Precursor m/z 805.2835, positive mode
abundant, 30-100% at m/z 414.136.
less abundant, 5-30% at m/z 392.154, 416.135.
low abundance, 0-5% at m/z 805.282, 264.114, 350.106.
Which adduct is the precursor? [2M+Na]+. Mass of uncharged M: 391.1467. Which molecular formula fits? C21H21N5OS. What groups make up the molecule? amide; benzene ring; pyridine; pyrazole; thiazole. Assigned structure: Cc1csc(CNC(=O)c2cc(-c3ccccc3)nc3c2cnn3C(C)C)n1. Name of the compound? N-[(4-methyl-1,3-thiazol-2-yl)methyl]-6-phenyl-1-(propan-2-yl)-1H-pyrazolo[3,4-b]pyridine-4-carboxamide. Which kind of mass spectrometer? Bruker timsTOF Pro 2. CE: stepped 20/40/60 eV. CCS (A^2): 267.8.
